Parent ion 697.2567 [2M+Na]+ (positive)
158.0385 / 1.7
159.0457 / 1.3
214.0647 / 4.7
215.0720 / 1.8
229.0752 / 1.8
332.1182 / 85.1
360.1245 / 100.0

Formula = C18H16FN5O
Precursor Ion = C36H32F2N10NaO2+
Instrument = Bruker timsTOF Pro 2
Collision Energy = 20/40/60 eV combined
Ccs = 246.4
